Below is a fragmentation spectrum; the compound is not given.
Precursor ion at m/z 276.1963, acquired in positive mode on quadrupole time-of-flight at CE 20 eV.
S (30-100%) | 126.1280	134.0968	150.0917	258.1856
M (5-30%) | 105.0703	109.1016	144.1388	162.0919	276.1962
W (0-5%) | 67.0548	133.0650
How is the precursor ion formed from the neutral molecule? [M+H]+. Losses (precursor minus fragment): H2O (water) to 258.1856. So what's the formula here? C17H25NO2. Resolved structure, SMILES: N(CC(O)C1CCCCC1)C(=O)Cc1cccc(C)c1.
